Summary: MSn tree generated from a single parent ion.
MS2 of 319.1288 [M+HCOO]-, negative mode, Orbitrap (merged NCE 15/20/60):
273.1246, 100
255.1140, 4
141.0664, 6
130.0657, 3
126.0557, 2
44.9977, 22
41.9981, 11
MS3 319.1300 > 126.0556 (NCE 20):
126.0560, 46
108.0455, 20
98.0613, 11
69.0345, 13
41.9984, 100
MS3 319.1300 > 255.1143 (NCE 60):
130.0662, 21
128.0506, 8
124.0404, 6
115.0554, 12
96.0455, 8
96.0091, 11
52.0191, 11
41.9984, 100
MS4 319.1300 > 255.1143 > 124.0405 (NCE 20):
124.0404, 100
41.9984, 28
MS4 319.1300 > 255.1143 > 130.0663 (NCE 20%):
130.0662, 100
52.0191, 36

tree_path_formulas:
C16H19N2O5- -(C10H11NO3)-> C6H8NO2-
C16H19N2O5- -(CH4O3)-> C15H15N2O2- -(C9H9N)-> C6H6NO2-
C16H19N2O5- -(CH4O3)-> C15H15N2O2- -(C6H7NO2)-> C9H8N-
formula	C15H18N2O3
smiles	O=C1CC(C(=O)NC2c3ccccc3CC2O)CCN1
